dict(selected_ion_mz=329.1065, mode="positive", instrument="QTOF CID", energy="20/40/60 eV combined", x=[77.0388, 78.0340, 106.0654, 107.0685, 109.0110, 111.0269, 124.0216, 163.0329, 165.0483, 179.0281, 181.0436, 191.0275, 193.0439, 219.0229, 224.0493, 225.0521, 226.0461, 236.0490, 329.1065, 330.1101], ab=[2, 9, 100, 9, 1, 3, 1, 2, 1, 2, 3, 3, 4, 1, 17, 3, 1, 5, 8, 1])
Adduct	[M+H]+
Formula	C16H16N4O2S
Smiles	Cc1oc(C(N)=O)cc1-c1csc(NCCc2ccccn2)n1
